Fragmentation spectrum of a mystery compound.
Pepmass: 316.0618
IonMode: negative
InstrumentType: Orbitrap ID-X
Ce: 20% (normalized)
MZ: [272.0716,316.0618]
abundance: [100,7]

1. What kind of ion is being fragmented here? [M-H]-
2. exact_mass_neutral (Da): 317.0688
3. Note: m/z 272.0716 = C18H10NO2-
4. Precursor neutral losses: CO2 (carbon dioxide) to 272.0716
5. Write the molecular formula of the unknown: C19H11NO4
6. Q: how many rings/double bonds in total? 15
7. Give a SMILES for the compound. O=C(O)c1cc2ccccc2cc1N1C(=O)c2ccccc2C1=O
